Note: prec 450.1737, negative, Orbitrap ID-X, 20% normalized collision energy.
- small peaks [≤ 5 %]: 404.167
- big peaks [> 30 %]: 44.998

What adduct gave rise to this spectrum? [M+HCOO]-
Neutral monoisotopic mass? 405.1752
Chemical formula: C22H25F2NO4
Any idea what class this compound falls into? 1-benzopyrans
Suggested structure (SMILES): OC(CNCC(O)C1CCc2cc(F)ccc2O1)C1CCc2cc(F)ccc2O1
So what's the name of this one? Levonebivolol
